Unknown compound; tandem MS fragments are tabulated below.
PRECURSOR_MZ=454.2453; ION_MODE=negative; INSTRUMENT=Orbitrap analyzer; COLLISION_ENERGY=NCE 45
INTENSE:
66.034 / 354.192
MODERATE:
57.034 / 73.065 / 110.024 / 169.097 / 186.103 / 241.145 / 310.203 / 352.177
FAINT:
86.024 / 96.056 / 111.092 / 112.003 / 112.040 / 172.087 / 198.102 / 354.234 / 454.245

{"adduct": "[M-H]-", "neutral_mass": "455.2533", "formula": "C24H33N5O4", "rdbe": "11", "smiles": "Cc1cc(N2CCN(C3CC(C(=O)O)N(C(=O)OC(C)(C)C)C3)CC2)n(-c2ccccc2)n1"}
